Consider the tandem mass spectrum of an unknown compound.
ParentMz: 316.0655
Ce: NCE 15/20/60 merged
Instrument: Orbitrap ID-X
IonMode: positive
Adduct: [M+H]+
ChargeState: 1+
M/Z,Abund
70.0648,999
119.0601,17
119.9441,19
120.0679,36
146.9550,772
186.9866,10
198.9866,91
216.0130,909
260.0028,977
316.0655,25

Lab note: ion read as [M+H]+, so M = 316.0655 - 1.0073 = 315.0582 Da.
Allowing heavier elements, C12H18BrN3O2 fits at 0.0 ppm (RDBE 5).
Fragments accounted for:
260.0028 C8H11BrN3O2+, loss of butene (C4H8)
216.0130 C7H11BrN3+, loss of C5H8O2 (Boc group as isobutene + CO2)
198.9866 C7H8BrN2+, loss of C5H11NO2
146.9550 C3H4BrN2+, loss of C9H15NO2
70.0648 C4H8N+, loss of C8H11BrN2O2; pyrrolinium (proline/pyrrolidine immonium)
Match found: C12H18BrN3O2 / c1nc(C2CCCN2C(=O)OC(C)(C)C)[nH]c1Br
